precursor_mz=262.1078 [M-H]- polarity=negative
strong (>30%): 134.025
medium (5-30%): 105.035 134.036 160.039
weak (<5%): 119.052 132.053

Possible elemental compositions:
C8H18N5O3P (+1.3 ppm), C14H17NO4 (-2.6 ppm), C11H18FNO5 (-6.9 ppm), C7H14F5N5 (-7.1 ppm), C7H17ClF3N5 (+10.0 ppm); 16 CHNOPSFCl formulas within 10 ppm
Which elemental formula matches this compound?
C14H17NO4
Functional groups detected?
ester; amide; methoxy; benzene ring
Structure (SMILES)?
COC(=O)COc1cccc(NC(=O)C2CCC2)c1
MS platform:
Bruker timsTOF Pro 2
Energy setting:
60 eV
Collision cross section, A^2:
166.3
